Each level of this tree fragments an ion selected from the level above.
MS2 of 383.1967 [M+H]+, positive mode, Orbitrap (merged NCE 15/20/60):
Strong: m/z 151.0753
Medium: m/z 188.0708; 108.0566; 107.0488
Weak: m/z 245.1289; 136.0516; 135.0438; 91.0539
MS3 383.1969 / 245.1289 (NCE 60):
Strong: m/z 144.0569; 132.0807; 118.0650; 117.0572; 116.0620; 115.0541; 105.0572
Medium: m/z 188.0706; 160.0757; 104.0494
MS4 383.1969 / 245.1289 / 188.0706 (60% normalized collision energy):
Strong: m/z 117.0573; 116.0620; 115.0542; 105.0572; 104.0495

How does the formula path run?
C22H27N2O4+, minus C8H10O2 gives C14H17N2O2+, minus C3H7N gives C11H10NO2+
FORMULA: C22H26N2O4
SMILES: c1(OC)ccc(CN(CC)C(=O)c2ccc3c(c2)CCCC(=O)N3)cc1OC
